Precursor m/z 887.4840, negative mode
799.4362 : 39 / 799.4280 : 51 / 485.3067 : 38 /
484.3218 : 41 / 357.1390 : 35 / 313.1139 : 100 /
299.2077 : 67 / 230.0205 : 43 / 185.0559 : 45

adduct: [M-H]-
formula: C38H68N10O14
fragments: 799.4280 C34H59N10O12-; 299.2077 C14H27N4O3-
smiles: CC(=O)NC(CC(C)C)C(=O)NC(CCCCN)C(=O)NC(CCCCN)C(=O)NC(C(=O)NC(CCC(=O)O)C(=O)NC(C(=O)NC(CCC(N)=O)C(=O)O)C(C)O)C(C)O
instrument: Orbitrap ID-X
collision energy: NCE 30%
